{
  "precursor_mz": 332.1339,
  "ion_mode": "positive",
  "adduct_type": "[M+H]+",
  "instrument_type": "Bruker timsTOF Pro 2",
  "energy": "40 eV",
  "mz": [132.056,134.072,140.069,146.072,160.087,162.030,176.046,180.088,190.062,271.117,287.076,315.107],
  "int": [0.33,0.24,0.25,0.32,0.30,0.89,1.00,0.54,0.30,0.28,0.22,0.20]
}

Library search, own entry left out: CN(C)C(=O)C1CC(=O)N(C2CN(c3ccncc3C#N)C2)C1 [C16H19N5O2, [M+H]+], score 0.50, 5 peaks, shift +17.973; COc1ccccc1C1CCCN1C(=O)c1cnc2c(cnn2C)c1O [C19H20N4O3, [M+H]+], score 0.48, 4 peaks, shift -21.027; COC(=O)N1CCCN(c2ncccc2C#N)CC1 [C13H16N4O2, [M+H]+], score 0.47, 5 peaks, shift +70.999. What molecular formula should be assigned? C13H16F3N5O2. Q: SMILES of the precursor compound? FC(F)(F)CN1CCCN(C(=O)c2nccnc2C(N)=O)CC1. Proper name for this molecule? 3-[4-(2,2,2-trifluoroethyl)-1,4-diazepane-1-carbonyl]pyrazine-2-carboxamide.
